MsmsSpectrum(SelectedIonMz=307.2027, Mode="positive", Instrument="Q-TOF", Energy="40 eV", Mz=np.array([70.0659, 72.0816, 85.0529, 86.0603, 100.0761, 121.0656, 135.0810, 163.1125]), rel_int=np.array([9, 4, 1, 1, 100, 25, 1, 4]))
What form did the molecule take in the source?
[M+H]+
Monoisotopic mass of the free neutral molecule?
306.1943
Which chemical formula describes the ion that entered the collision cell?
C17H27N2O3+
Label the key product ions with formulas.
121.0656 C8H9O+, 100.0761 C5H10NO+, 70.0659 C4H8N+
Any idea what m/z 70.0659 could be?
C4H8N+
The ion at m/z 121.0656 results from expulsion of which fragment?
C9H18N2O2
Fingerprint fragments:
121.0656 = methoxybenzyl; 100.0761 = methylene-morpholinium
Which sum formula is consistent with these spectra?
C17H26N2O3
Note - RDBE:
6
What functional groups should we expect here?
amide, methoxy, tertiary amine, benzene ring, morpholine
Structure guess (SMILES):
COc1ccc(CC(C)CNC(=O)C2CN(C)CCO2)cc1
